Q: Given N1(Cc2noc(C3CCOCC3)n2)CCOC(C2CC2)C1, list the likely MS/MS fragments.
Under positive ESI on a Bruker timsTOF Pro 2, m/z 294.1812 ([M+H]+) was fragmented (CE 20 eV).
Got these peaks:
30-100%: 140.1080 [C8H14NO+], 294.1817 [C15H24N3O3+] | 5-30%: 182.1296 [C9H16N3O+], 210.1248 [C10H16N3O2+] | 0-5%: 113.0719 [C5H9N2O+], 165.1037 [C9H13N2O+]
